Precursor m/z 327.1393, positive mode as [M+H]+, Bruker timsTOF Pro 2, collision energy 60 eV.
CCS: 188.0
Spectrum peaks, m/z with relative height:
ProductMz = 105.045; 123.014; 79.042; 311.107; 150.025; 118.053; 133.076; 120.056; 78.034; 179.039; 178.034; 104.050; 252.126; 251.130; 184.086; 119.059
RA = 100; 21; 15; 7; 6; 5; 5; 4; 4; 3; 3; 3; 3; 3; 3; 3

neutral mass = 326.1314
precursor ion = C16H19N6S+
fragments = 311.107 C15H15N6S+, 179.039 C7H7N4S+, 133.076 C8H9N2+, 79.042 C5H5N+, 78.034 C5H4N+
formula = C16H18N6S
rdbe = 11
groups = pyridine; pyrimidine
name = 2-tert-butyl-4-methyl-6-{[5-(pyridin-4-yl)-4H-1,2,4-triazol-3-yl]sulfanyl}pyrimidine
smiles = CC(C)(C)c1nc(C)cc(Sc2nnc(-c3ccncc3)[nH]2)n1
